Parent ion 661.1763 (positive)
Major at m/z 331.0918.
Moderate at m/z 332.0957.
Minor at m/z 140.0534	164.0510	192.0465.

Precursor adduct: [2M+H]+
Elemental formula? C17H15FN2O2S
Q: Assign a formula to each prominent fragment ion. 164.0510 C9H7FNO+
SMILES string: C1C(=O)Nc2cc(F)ccc2C1C(=O)Nc1ccccc1SC
Instrument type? Bruker timsTOF Pro 2
Energy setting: 20 eV
CCS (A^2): 233.1
